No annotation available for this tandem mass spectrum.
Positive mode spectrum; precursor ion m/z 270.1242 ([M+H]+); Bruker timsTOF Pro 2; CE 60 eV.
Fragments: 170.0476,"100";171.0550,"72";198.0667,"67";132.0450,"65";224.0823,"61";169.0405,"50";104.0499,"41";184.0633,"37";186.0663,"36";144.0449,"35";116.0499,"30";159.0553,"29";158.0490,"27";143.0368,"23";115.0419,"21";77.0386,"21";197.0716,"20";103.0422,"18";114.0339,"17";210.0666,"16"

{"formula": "C15H15N3O2", "groups": "alcohol; aniline nitrogen; benzene ring; piperidine; furan; pyrimidine", "smiles": "OC1CCCN(c2ncnc3c2oc2ccccc23)C1"}
